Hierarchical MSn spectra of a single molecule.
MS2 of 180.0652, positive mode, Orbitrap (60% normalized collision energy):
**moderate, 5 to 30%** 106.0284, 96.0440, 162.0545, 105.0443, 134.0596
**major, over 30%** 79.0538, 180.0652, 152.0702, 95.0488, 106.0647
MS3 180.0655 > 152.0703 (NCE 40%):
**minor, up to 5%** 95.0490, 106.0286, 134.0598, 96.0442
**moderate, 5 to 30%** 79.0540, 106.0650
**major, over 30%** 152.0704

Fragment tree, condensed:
C9H10NO3+ -(CO)-> C8H10NO2+
{"adduct": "[M+H]+", "formula": "C9H9NO3", "class": "Pyridines and derivatives", "smiles": "c1c2c([nH]c(=O)c1C(=O)O)CCC2"}
